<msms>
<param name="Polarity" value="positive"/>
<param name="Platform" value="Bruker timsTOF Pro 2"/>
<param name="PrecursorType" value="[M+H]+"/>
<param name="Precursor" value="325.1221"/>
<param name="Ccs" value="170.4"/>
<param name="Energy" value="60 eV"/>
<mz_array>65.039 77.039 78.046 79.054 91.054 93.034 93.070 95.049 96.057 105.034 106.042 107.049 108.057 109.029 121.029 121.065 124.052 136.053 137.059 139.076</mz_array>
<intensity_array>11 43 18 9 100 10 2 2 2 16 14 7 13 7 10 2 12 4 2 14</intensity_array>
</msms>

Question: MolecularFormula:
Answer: C15H20N2O4S
Question: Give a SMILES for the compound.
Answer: n1ccn(S(=O)(=O)c2cc(OC)c(C)cc2OC)c1C(C)C
Question: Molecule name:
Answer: 1-(2,5-dimethoxy-4-methylbenzenesulfonyl)-2-(propan-2-yl)-1H-imidazole
